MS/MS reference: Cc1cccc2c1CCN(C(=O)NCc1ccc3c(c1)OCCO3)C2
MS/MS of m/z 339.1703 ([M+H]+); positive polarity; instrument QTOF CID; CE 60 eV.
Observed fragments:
LARGE (over 30%): 77.039 123.044 149.060 156.081 | MEDIUM (5 to 30%): 91.055 93.070 105.034 116.062 121.065 129.070 131.050 131.086
